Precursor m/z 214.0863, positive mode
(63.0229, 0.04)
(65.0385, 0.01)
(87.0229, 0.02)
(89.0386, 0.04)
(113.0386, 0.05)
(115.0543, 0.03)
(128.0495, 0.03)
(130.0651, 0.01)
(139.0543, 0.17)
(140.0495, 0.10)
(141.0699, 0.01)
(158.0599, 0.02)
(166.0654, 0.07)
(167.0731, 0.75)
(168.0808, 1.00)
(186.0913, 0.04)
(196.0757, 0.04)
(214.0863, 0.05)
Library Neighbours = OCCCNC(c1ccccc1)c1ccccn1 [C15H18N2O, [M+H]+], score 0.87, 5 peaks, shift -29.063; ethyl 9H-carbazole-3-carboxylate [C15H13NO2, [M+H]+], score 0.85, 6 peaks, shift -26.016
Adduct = [M+H]+
Formula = C13H11NO2
Fragments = 196.0757 C13H10NO+, 186.0913 C12H12NO+, 168.0808 C12H10N+, 167.0731 C12H9N+, 166.0654 C12H8N+, 140.0495 C10H6N+, 139.0543 C11H7+, 113.0386 C9H5+
Neutral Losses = H2O (water) to 196.0757, CO (carbon monoxide) to 186.0913, CH2O2 (formic acid (or H2O + CO)) to 168.0808
Groups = carboxylic acid; benzene ring; pyridine
Smiles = c1c(C2CC2)c(C(=O)O)nc2ccccc12
Instrument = Orbitrap ID-X, MSn scans merged into one pseudo-MS2
Collision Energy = merged NCE 20/30/40/60
